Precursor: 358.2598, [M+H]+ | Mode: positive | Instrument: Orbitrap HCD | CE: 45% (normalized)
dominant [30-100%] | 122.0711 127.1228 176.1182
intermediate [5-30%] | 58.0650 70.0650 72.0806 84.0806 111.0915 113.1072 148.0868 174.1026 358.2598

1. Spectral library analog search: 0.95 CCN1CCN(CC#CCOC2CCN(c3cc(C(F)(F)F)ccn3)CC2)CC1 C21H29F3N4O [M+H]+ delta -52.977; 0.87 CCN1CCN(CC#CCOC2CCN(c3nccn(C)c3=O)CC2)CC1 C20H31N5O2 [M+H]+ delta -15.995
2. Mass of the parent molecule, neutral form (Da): 357.2529
3. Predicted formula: C20H31N5O
4. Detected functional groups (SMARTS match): tertiary amine; piperidine; piperazine; alkyne
5. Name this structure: 2-(4-{[4-(4-ethylpiperazin-1-yl)but-2-yn-1-yl]oxy}piperidin-1-yl)-6-methylpyrazine
6. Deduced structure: CCN1CCN(CC#CCOC2CCN(c3cncc(C)n3)CC2)CC1
